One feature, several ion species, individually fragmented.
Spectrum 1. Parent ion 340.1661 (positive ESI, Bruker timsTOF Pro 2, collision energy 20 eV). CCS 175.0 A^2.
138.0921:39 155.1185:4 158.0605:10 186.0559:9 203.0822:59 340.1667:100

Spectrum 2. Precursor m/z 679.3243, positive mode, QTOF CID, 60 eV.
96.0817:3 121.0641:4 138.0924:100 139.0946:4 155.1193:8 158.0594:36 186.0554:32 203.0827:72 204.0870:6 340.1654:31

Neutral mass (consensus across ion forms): 339.1588 from 340.1661 as [M+H]+; 339.1585 from 679.3243 as [2M+H]+
Formula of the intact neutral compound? C19H21N3O3
Peak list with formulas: from the [M+H]+ precursor, 203.0822 C11H11N2O2+, 186.0559 C11H8NO2+, 158.0605 C10H8NO+, 155.1185 C8H15N2O+, 138.0921 C8H12NO+
Connectivity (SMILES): O=C1CC2(NC(=O)Cc3cc4ccccc4c(=O)[nH]3)CCCCC2N1
